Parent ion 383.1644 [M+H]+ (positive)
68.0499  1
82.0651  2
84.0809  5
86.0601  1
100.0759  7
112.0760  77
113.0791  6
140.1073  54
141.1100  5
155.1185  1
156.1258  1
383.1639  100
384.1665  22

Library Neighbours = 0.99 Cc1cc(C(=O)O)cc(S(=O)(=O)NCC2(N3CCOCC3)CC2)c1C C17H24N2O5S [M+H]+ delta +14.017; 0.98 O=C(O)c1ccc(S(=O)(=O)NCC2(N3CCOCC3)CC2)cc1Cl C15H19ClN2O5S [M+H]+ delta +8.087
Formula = C18H26N2O5S
Diagnostic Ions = 100.0759 = methylene-morpholinium
Smiles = CC(C)c1ccc(C(=O)O)cc1S(=O)(=O)NCC1(N2CCOCC2)CC1
Name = 3-({[1-(morpholin-4-yl)cyclopropyl]methyl}sulfamoyl)-4-(propan-2-yl)benzoic acid
Instrument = Bruker timsTOF Pro 2
Collision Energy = 20/40/60 eV combined
Ccs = 187.9
